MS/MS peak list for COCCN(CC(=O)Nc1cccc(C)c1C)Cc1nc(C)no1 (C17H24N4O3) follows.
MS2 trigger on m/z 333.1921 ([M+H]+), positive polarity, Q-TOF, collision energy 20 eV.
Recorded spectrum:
major, 30-100%: 249.1603,184.1085
moderate, 5-30%: 134.0970,88.0757,333.1925
